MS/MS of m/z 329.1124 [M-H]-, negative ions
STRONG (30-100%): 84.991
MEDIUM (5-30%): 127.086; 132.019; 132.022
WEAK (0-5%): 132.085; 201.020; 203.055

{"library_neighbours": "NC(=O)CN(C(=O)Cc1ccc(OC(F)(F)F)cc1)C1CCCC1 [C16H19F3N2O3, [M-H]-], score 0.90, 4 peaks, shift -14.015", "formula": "C15H17F3N2O3", "smiles": "CN(CC(=O)NC1CC1)C(=O)Cc1ccc(OC(F)(F)F)cc1", "instrument": "Bruker timsTOF Pro 2", "collision_energy": "60 eV", "ccs": "176.2"}
